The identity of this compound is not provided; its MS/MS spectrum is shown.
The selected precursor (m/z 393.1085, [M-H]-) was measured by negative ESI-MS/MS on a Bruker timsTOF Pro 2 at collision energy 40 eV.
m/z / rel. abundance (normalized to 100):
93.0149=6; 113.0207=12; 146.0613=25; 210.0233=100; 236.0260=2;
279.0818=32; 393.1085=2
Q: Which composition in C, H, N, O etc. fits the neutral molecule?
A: C19H20F2N2O3S
Q: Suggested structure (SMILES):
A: CC(C)C(NS(=O)(=O)c1ccc2c(c1)C(=O)NCC2)c1ccc(F)cc1F
Q: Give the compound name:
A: N-[1-(2,4-difluorophenyl)-2-methylpropyl]-1-oxo-1,2,3,4-tetrahydroisoquinoline-7-sulfonamide
